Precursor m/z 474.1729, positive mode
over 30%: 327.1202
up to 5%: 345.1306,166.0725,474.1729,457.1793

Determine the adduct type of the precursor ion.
[M+H]+
Which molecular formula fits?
C20H23N7O7
Write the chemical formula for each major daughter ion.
345.1306 C15H17N6O4+, 327.1202 C15H15N6O3+
Is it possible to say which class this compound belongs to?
Organoheterocyclic compounds > Pteridines and derivatives > Pterins and derivatives
Functional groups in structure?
carboxylic acid, amide, aniline nitrogen, benzene ring, pyrimidine
Please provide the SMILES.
Nc1nc(=O)c2c([nH]1)NCC(CNc1ccc(C(=O)NC(CCC(=O)O)C(=O)O)cc1)N2C=O
Structure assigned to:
Calcium levofolinate
Instrument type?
Orbitrap ID-X
CE:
20% (normalized)
